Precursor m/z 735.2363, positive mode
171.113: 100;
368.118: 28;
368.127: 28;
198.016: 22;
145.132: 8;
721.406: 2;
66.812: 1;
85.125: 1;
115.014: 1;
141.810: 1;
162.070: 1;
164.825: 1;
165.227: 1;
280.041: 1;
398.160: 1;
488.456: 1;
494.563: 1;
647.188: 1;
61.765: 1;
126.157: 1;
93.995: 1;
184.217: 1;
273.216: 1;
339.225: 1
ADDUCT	[2M+H]+
NEUTRAL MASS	367.1137
FORMULA	C15H21N5O2S2
SMILES	c1(NC(=O)NCCN2CCCOCC2)nc(-c2sccc2C)ns1
INSTRUMENT	Bruker timsTOF Pro 2
COLLISION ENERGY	20/40/60 eV combined
CCS	266.6
